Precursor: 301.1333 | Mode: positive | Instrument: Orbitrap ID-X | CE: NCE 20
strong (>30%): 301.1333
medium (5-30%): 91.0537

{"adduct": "[M+H]+", "candidate_formulas": "C20H16N2O (-0.8 ppm), C12H18ClFN6 (-1.8 ppm), C7H21ClN8OS (+4.2 ppm); 21 CHNOPSFCl formulas within 5 ppm", "formula": "C20H16N2O", "precursor_ion": "C20H17N2O+", "diagnostic_ions": "91.0537 = benzyl/tropylium", "rdbe": "14", "smiles": "Oc1ccc(-c2nc3ccccc3n2Cc2ccccc2)cc1"}
